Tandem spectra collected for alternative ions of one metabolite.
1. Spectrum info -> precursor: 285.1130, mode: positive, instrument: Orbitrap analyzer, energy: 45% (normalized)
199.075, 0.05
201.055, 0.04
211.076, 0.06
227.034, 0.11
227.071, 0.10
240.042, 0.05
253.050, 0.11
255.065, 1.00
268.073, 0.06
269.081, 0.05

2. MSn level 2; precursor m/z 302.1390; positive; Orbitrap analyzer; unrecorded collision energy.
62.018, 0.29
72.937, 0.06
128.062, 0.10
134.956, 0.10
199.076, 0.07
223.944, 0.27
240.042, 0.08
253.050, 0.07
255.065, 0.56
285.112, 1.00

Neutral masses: 284.1057 from 285.1130 as [M+H]+, 284.1052 from 302.1390 as [M+NH4]+.
Question: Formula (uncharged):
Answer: C17H16O4
Question: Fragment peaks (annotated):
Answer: from the [M+NH4]+ precursor, 285.112 C17H17O4+; 255.065 C15H11O4+; 240.042 C14H8O4+; 199.076 C13H11O2+
Question: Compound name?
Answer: Benahorin
Question: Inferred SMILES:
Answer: C=CC(C)(C)c1c2ccoc2c(OC)c2oc(=O)ccc12
